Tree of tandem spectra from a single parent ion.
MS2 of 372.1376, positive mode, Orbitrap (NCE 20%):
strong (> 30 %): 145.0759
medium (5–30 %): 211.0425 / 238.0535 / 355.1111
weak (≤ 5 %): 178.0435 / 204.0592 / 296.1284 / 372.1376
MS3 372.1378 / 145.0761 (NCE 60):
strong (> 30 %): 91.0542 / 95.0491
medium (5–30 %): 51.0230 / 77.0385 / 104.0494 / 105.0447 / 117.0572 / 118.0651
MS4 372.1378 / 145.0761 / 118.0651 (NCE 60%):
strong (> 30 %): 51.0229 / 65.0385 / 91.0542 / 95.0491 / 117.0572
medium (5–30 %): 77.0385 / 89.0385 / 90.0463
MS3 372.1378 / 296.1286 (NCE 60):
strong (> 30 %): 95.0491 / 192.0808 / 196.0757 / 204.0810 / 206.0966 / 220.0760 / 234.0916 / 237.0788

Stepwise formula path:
C19H22N3O3S+, minus C10H13NO3S gives C9H9N2+, minus CHN gives C8H8N+
C19H22N3O3S+, minus CH4N2S gives C18H18NO3+
{"adduct": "[M+H]+", "formula": "C19H21N3O3S", "class": "Benzenoids > Phenol ethers > Anisoles", "smiles": "c1c(C2CC(c3ccccc3)=NN2C(N)=S)cc(OC)c(OC)c1OC"}
